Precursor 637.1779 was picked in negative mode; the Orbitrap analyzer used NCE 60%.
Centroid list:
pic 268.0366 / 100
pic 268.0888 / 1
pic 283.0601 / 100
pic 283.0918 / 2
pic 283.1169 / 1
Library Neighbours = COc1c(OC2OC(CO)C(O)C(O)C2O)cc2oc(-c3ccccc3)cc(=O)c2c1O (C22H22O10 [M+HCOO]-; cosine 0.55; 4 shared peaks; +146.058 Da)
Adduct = [M+HCOO]-
Formula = C28H32O14
Fragments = 283.0601 C16H11O5-, 268.0366 C15H8O5-
Np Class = Shikimates and Phenylpropanoids; Flavonoids
Groups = phenol; alcohol; methoxy; glycoside; benzene ring
Smiles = COc1ccc(-c2cc(=O)c3c(O)cc(OC4OC(COC5OC(C)C(O)C(O)C5O)C(O)C(O)C4O)cc3o2)cc1
Name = Linarin
